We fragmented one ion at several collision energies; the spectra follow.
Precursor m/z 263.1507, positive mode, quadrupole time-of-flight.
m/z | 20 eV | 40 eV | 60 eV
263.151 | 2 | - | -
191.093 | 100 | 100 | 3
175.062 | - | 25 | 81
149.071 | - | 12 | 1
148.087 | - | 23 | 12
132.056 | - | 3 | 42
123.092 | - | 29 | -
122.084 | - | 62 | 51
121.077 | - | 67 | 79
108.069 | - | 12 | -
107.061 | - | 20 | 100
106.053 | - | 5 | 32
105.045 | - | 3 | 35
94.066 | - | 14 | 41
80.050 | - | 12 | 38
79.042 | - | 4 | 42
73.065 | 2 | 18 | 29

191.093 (C9H11N4O+) rules the low-energy spectrum, and 107.061 (C6H7N2+) rules the high-energy one.
Precursor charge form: [M+H]+. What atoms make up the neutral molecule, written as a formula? C13H18N4O2. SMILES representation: COC(C)(C)c1noc(-c2cncc(N(C)C)c2)n1. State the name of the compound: 5-[3-(2-methoxypropan-2-yl)-1,2,4-oxadiazol-5-yl]-N,N-dimethylpyridin-3-amine.
